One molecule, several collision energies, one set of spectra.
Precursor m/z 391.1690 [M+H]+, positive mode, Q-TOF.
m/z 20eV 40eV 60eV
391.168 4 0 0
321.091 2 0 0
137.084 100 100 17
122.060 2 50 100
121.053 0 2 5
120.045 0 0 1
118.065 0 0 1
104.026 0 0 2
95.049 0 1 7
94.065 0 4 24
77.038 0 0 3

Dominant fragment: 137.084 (C8H11NO+) at low energy, 122.060 (C7H8NO+) at high energy.
Interpreted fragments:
137.084 C8H11NO+; 122.060 C7H8NO+; 94.065 C6H8N+
Which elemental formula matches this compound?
C20H26N2O4S
What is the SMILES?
CCC(C)(C)NC(=O)c1ccc(S(=O)(=O)N(C)c2ccccc2OC)cc1
